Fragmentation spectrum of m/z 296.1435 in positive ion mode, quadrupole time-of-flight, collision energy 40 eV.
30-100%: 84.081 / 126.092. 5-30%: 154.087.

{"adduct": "[M+H]+", "neutral_mass": "295.1354", "precursor_ion": "C14H22N3O2S+", "fragments": "154.087 C8H12NO2+; 126.092 C7H12NO+; 84.081 C5H10N+", "diagnostic_ions": "84.081 = tetrahydropyridinium (piperidine type)", "formula": "C14H21N3O2S", "rdbe": "6", "groups": "amide, piperidine, thiazole", "smiles": "CCc1cnc(CNC(=O)C2CCCCN2C(C)=O)s1"}
